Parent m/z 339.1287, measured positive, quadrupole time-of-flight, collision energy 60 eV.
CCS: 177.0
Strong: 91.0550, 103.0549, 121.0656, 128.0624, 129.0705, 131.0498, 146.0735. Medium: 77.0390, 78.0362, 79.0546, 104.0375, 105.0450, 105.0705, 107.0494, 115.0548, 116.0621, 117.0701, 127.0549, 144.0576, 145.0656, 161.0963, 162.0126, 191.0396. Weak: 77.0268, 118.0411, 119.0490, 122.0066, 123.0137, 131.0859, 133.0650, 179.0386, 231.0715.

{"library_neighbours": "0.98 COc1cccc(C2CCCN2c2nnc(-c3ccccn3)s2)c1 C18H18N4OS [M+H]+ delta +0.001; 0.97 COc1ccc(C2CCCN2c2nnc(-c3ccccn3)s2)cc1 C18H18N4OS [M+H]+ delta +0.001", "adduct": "[M+H]+", "formula": "C18H18N4OS", "precursor_ion": "C18H19N4OS+", "fragments": "131.0498 C9H7O+, 128.0624 C10H8+, 121.0656 C8H9O+, 103.0549 C8H7+, 91.0550 C7H7+", "groups": "methoxy; benzene ring; pyridine; pyrrolidine", "smiles": "COc1ccccc1C1CCCN1c1nnc(-c2ccccn2)s1"}
